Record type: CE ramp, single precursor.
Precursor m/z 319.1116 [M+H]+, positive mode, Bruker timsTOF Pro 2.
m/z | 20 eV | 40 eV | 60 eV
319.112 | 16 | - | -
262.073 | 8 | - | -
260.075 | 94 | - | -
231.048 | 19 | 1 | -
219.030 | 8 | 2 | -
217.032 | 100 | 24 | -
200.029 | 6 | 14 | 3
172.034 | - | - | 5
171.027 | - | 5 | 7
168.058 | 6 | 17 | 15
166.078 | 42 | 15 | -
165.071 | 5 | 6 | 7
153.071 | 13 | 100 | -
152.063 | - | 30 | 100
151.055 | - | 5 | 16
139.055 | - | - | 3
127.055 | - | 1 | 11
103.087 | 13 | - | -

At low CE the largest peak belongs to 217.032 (C12H9O2S+); by high CE, 152.063 (C12H8+) is largest.
Which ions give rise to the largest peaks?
260.075 C14H14NO2S+; 231.048 C13H11O2S+; 217.032 C12H9O2S+; 200.029 C12H8OS+; 153.071 C12H9+; 152.063 C12H8+; 151.055 C12H7+; 103.087 C4H11N2O+
Molecular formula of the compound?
C16H18N2O3S
Connectivity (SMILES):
CNC(=O)CN(C)S(=O)(=O)c1ccccc1-c1ccccc1
